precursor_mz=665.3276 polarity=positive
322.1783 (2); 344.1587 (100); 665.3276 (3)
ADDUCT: [2M+Na]+
NEUTRAL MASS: 321.1689
FORMULA: C16H23N3O4
PRECURSOR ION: C32H46N6NaO8+
INSTRUMENT: Bruker timsTOF Pro 2
COLLISION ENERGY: 20 eV
CCS: 250.4
